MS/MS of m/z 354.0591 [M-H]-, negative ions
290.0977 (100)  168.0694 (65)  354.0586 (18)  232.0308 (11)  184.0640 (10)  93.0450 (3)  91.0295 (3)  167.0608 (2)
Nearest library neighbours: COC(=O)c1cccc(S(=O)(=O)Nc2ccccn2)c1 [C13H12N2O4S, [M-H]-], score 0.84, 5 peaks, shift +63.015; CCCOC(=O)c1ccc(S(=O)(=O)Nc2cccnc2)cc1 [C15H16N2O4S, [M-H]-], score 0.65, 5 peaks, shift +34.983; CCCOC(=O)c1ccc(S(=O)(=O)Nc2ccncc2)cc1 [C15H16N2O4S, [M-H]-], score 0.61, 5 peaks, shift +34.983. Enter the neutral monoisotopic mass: 355.0660. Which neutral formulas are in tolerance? C14H17N3O4S2 (+0.9 ppm), C9H9F4N7O4 (+3.3 ppm), C11H15F2N3O6S (+4.0 ppm), C12H14N5O6P (-5.1 ppm); 117 CHNOPSFCl formulas within 10 ppm. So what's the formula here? C14H17N3O4S2. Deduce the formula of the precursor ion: C14H16N3O4S2-. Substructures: sulfonamide; benzene ring; pyridine. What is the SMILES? CCN(C)S(=O)(=O)c1ccc(S(=O)(=O)Nc2ccccn2)cc1. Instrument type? Bruker timsTOF Pro 2. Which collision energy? stepped 20/40/60 eV. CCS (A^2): 177.8.
